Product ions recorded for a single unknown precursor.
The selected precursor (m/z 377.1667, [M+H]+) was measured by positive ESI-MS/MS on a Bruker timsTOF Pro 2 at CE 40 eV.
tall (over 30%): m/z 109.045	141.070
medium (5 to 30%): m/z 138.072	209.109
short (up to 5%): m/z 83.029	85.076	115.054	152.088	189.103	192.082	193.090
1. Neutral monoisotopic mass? 376.1587
2. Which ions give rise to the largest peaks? 141.070 C11H9+, 138.072 C8H9FN+, 109.045 C7H6F+
3. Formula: C23H21FN2O2
4. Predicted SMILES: O=C(Cc1ccc2ccccc2c1)NC1CCN(Cc2ccc(F)cc2)C1=O
